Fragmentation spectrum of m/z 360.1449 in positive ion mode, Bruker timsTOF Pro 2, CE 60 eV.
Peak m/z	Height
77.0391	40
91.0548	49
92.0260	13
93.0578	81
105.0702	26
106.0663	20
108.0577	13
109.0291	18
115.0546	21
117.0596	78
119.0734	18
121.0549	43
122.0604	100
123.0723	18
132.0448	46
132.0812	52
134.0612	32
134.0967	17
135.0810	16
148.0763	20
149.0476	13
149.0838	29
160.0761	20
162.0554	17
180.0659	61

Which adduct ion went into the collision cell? [M+H]+
Elemental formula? C19H21NO6
Major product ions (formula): 180.0659 C9H10NO3+, 132.0812 C9H10N+, 132.0448 C8H6NO+, 122.0604 C7H8NO+, 117.0596 C8H7N+, 93.0578 C6H7N+, 91.0548 C7H7+, 77.0391 C6H5+
Structure, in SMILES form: COc1ccc(OC(C)C(=O)Nc2ccc(OCC(=O)O)cc2C)cc1
